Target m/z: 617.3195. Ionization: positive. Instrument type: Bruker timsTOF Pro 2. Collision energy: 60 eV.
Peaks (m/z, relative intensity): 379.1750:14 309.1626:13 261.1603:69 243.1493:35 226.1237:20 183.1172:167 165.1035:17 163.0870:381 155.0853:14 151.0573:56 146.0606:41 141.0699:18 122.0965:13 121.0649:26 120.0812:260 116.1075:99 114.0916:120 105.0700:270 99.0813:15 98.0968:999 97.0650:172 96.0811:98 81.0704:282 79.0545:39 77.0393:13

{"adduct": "[2M+H]+", "neutral_mass": "308.1558", "precursor_ion": "C32H49N4O4S2+", "fragments": "163.0870 C9H11N2O+, 120.0812 C8H10N+, 116.1075 C6H14NO+, 114.0916 C6H12NO+, 105.0700 C8H9+, 98.0968 C6H12N+, 97.0650 C6H9O+, 81.0704 C6H9+", "formula": "C16H24N2O2S", "rdbe": "6", "groups": "alcohol, urea, thioether, benzene ring", "smiles": "CSCc1cccc(CNC(=O)NC2CCC(O)CC2)c1"}
